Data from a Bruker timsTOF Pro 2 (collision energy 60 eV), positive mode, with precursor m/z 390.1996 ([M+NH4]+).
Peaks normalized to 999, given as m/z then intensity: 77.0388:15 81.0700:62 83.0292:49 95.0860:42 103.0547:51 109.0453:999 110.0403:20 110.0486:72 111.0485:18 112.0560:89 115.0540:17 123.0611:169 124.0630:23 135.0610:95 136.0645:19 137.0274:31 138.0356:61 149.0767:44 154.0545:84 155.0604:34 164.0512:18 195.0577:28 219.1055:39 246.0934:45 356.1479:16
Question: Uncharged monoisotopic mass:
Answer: 372.1649
Question: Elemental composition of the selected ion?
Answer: C21H26F2N3O2+
Question: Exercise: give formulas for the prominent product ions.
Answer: 246.0934 C14H13FNO2+; 149.0767 C10H10F+; 135.0610 C9H8F+; 112.0560 C6H7FN+; 109.0453 C7H6F+; 103.0547 C8H7+; 95.0860 C7H11+; 81.0700 C6H9+
Question: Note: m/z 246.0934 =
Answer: C14H13FNO2+
Question: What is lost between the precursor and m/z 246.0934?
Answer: C7H13FN2
Question: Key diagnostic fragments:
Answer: 109.0453 = fluorobenzyl
Question: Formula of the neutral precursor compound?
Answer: C21H22F2N2O2
Question: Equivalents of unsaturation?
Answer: 11
Question: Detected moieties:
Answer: amide, benzene ring, aryl fluoride
Question: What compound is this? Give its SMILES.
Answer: NC(=O)c1cc(NC(=O)C2(Cc3cccc(F)c3)CCCCC2)ccc1F
